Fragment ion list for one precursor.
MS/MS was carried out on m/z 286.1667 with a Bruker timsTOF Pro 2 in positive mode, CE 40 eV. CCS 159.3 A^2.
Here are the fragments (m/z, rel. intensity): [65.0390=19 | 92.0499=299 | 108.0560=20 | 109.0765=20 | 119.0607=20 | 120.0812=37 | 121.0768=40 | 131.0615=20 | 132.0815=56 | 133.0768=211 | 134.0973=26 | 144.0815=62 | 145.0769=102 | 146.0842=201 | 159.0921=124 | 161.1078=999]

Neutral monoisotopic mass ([M+H]+): 286.1667 - 1.0073 = 285.1594 Da
A 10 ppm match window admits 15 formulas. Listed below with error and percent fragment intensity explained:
C15H19N5O +1.6 ppm, 100%
C12H20FN5O2 -2.4 ppm, 86%
C13H24N3O2P -4.2 ppm, 86%
C8H24N5O4P +9.9 ppm, 70%
The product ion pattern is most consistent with C15H19N5O (mass error +1.6 ppm, RDBE 9).
Sub-formulas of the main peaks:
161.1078 C10H13N2+, loss of C5H7N3O
159.0921 C10H11N2+, loss of C5H9N3O
146.0842 C9H10N2+, loss of C6H10N3O
145.0769 C9H9N2+, loss of C6H11N3O
144.0815 C10H10N+, loss of C5H10N4O
133.0768 C8H9N2+, loss of C7H11N3O
92.0499 C6H6N+, loss of C9H14N4O
The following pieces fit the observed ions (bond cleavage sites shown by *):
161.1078 *C1CCN(c2cccc(C)n2)C1
159.0921 *C1CCN(c2cccc(C)n2)C1
146.0842 *c1cccc(N2CCC(*)C2)n1
145.0769 *c1cccc(N2CCC(*)C2)n1
Identified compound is N-{1-[1-(6-methylpyridin-2-yl)pyrrolidin-3-yl]-1H-pyrazol-3-yl}acetamide; C15H19N5O; CC(=O)Nc1ccn(C2CCN(c3cccc(C)n3)C2)n1
